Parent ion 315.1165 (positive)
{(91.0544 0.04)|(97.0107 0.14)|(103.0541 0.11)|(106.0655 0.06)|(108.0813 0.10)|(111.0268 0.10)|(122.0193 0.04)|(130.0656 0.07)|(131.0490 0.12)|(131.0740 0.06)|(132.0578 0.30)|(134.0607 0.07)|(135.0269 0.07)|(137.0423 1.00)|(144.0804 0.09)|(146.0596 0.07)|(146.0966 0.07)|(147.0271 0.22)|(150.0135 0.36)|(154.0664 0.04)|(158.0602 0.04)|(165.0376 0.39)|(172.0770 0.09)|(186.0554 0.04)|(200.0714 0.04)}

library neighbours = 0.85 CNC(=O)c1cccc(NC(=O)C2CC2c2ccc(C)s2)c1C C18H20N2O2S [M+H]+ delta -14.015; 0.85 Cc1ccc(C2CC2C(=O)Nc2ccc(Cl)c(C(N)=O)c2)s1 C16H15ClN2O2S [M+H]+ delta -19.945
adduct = [M+H]+
neutral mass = 314.1089
candidate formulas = C17H18N2O2S (+1.0 ppm), C25H14 (-1.0 ppm), C11H24Cl2N4S (-2.1 ppm), C12H19ClN6S (+3.8 ppm), C14H20Cl2N4 (+8.7 ppm); 52 CHNOPSFCl formulas within 10 ppm
formula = C17H18N2O2S
smiles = c1cc(NC(=O)C2CC2c2ccc(C)s2)c(C)c(C(N)=O)c1
instrument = Bruker timsTOF Pro 2
collision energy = 40 eV
ccs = 187.6
